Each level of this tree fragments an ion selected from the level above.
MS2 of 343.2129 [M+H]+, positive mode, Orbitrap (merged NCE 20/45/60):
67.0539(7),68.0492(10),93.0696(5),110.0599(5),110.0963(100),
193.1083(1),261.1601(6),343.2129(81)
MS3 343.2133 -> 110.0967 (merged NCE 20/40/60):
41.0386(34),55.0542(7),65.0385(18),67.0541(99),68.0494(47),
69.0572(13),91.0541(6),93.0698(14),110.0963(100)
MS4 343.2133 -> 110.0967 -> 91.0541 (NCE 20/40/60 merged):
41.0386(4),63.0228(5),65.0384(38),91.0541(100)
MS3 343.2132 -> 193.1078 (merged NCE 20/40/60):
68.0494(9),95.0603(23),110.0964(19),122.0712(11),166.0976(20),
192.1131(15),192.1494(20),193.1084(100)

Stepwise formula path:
C19H27N4O2+ -(C12H15N3O2)-> C7H12N+ -(H5N)-> C7H7+
Formula	C19H26N4O2
Smiles	Cc1cnn(C2CC3CCC(C2)N3C(=O)CCc2c(C)noc2C)c1
